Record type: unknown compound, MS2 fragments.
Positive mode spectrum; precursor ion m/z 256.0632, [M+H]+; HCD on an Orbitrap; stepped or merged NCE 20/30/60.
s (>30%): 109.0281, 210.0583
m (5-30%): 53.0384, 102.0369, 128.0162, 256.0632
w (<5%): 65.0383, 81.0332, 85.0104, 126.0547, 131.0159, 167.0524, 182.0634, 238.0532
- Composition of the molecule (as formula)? C11H13NO4S
- Annotated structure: Cc1ccoc1C(=O)NC1(C(=O)O)CCSC1
